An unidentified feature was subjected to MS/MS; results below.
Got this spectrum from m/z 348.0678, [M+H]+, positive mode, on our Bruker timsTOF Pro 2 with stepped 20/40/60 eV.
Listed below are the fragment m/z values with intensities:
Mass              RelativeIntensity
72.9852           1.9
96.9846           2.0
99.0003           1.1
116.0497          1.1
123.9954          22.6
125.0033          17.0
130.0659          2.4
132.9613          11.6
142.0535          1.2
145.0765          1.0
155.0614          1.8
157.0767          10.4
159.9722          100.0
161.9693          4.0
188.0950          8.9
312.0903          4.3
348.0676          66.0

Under [M+H]+, neutral M equals 348.0678 - 1.0073 = 347.0605 Da.
Candidate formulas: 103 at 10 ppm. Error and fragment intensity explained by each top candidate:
C14H14N5O2PS -0.2 ppm, 98%
C12H12ClF2N5O3 +2.4 ppm, 99%
C17H15Cl2N3O +3.8 ppm, 97%
Parsimony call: C17H15Cl2N3O (+3.8 ppm, RDBE 11) beats C12H12ClF2N5O3, which covers the fragments equally but needs more heteroatom kinds.
Fragments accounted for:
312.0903 C17H15ClN3O+, loss of hydrogen chloride (ClH)
159.9722 C6H4Cl2N+, loss of C11H12N2O
157.0767 C10H9N2+, loss of C7H7Cl2NO
125.0033 C9HO+, loss of C8H15Cl2N3
123.9954 C6H3ClN+, loss of C11H13ClN2O
Which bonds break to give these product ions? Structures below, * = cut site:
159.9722 *Cc1cncc(Cl)c1Cl
Hence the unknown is N#Cc1cccc(C2CN(Cc3cncc(Cl)c3Cl)CCO2)c1, corresponding to C17H15Cl2N3O.
